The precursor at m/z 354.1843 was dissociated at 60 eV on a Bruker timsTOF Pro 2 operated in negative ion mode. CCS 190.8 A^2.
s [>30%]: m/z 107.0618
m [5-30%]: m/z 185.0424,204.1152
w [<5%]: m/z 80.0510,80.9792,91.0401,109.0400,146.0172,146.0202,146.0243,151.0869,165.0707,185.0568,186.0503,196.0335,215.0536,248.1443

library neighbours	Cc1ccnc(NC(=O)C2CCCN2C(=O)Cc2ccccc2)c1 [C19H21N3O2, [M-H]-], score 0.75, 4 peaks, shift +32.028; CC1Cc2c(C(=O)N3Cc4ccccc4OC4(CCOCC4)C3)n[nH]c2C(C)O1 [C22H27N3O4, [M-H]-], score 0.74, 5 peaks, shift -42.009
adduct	[M-H]-
candidate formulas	C10H26FN9O2S (+0.4 ppm), C12H30ClN7OS (-1.5 ppm), C12H27ClFN7O2 (+4.8 ppm), C20H25N3O3 (+5.6 ppm); 44 CHNOPSFCl formulas within 10 ppm
formula	C20H25N3O3
smiles	CC1Cc2c(C(=O)N3Cc4ccccc4OC(C)(C)C3)n[nH]c2C(C)O1
